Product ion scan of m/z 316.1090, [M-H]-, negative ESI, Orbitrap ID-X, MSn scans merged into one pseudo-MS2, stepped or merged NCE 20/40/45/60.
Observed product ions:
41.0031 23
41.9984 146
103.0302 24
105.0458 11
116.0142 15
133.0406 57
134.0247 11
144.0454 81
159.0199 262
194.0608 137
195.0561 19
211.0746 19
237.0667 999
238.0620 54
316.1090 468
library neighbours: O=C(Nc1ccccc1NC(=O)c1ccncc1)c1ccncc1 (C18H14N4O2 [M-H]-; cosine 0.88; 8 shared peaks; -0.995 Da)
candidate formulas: C11H16F5N3O2 (0.0 ppm), C19H15N3O2 (-0.5 ppm), C8H20FN5O5S (-2.0 ppm), C13H20ClF4NO (-2.1 ppm); 27 CHNOPSFCl formulas within 5 ppm
formula: C19H15N3O2
fragments: 237.0667 C14H9N2O2-; 159.0199 C8H3N2O2-; 41.9984 CNO-
rdbe: 14
smiles: O=C(Nc1ccc(NC(=O)c2cccnc2)cc1)c1ccccc1
